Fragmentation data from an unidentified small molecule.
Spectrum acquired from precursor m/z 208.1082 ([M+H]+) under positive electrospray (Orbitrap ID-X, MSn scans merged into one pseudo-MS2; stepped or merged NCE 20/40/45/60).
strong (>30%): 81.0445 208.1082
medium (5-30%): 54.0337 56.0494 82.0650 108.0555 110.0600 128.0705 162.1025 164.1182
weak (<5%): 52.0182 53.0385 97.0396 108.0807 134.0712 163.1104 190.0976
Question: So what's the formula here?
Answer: C10H13N3O2
Question: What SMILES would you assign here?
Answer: C(=O)(O)C1CCCN(c2cnccn2)C1
